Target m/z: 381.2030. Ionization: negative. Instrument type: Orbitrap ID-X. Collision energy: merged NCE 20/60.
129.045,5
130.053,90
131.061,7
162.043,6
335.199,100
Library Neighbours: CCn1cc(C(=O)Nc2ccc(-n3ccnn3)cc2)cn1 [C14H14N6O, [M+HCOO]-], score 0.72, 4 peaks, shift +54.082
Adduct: [M+HCOO]-
Formula: C19H24N6
Fragments: 335.199 C19H23N6-, 131.061 C8H7N2-, 130.053 C8H6N2-
Groups: secondary amine; benzene ring; piperidine; imidazole; pyrimidine
Smiles: CCc1cc(N2CCC(NCc3ccc4nc[nH]c4c3)CC2)ncn1
